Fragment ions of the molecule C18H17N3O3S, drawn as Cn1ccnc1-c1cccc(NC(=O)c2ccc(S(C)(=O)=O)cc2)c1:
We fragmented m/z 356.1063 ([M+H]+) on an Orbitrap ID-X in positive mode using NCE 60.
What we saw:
#mz,height,Ion
77.039,2.7,C6H5+
95.049,7.0,
105.033,100.0,C7H5O+
156.068,5.0,
157.076,6.9,C10H9N2+
172.087,5.2,C10H10N3+
173.071,2.0,
173.095,2.6,
193.089,2.0,
198.066,2.3,C11H8N3O+
200.082,6.0,C11H10N3O+
248.118,15.7,C16H14N3+
276.113,41.1,C17H14N3O+
277.121,7.5,C17H15N3O+
